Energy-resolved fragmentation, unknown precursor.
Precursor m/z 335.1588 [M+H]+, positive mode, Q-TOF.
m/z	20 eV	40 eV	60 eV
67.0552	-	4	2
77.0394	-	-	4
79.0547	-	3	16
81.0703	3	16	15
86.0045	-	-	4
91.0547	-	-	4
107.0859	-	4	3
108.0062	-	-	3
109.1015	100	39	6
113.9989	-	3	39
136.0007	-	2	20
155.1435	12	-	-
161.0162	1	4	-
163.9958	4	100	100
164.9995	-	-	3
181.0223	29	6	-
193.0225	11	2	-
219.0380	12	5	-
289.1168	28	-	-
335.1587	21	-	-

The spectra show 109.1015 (C8H13+) as the strongest signal at low energy, with 163.9958 (C5HF3NO2+) taking its place at high energy.
FRAGMENTS	289.1168 C13H16F3N2O2+, 219.0380 C8H6F3N2O2+, 193.0225 C6H4F3N2O2+, 181.0223 C5H4F3N2O2+, 163.9958 C5HF3NO2+, 155.1435 C10H19O+, 136.0007 C4HF3NO+, 109.1015 C8H13+
FORMULA	C15H21F3N2O3
SMILES	CCOC1CC(NC(=O)c2ncoc2C(F)(F)F)C1(CC)CC
NAME	N-(3-ethoxy-2,2-diethylcyclobutyl)-5-(trifluoromethyl)-1,3-oxazole-4-carboxamide
